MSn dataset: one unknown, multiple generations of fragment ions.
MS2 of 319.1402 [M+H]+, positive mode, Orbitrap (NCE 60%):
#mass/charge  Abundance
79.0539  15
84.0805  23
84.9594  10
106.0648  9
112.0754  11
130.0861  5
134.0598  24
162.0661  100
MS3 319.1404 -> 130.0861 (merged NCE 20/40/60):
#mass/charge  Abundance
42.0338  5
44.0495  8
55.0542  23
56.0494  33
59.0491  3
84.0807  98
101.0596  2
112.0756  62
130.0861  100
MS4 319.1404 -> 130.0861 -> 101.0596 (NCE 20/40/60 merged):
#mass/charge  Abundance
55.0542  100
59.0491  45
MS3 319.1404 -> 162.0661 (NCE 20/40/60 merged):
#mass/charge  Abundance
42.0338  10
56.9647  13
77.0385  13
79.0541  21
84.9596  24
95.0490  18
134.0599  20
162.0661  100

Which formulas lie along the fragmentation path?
C15H19N4O4+ -(C9H7N3O2)-> C6H12NO2+ -(CH3N)-> C5H9O2+
C15H19N4O4+ -(C7H11NO3)-> C8H8N3O+
Formula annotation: C15H18N4O4. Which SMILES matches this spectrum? Cc1nc2cc[nH]n2c(=O)c1CC(=O)N1CCCC(C(=O)O)C1.
